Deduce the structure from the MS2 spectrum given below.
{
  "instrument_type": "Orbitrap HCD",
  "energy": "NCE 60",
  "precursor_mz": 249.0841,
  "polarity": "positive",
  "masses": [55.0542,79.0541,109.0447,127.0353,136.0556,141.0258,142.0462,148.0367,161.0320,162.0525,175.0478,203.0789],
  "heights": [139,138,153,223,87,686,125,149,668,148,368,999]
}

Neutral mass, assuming [M+H]+: 249.0841 - 1.0073 = 248.0768 Da.
Within 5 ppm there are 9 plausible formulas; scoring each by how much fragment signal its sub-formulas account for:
C8H8N8O2 -0.8 ppm, 67%
C10H11F3N2O2 -1.8 ppm, 100%
C11H15F2O2P -3.8 ppm, 52%
C7H12N4O6 +4.6 ppm, 65%
Since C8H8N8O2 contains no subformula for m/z 141.0258, and C10H11F3N2O2 yields C6H3F2N2+, the latter is preferred.
Of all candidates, C10H11F3N2O2 explains the product ions best (-1.8 ppm, RDBE 5).
Reading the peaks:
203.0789 C9H10F3N2+, loss of formic acid (or H2O + CO) (CH2O2)
175.0478 C7H6F3N2+, loss of C3H6O2
161.0320 C6H4F3N2+, loss of C4H8O2
141.0258 C6H3F2N2+, loss of C4H9FO2
55.0542 C4H7+, loss of C6H5F3N2O2
Output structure O=C(O)Cn1nc(C(F)(F)F)c2c1CCCC2, formula C10H11F3N2O2.
